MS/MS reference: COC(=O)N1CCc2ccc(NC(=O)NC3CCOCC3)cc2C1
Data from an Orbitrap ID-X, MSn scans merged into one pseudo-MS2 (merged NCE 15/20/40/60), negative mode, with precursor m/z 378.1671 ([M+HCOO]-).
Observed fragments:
Ion m/z = 205.0980 118.0663 332.1612 44.9977 146.0849
I = 100.0 15.4 14.6 10.1 2.3
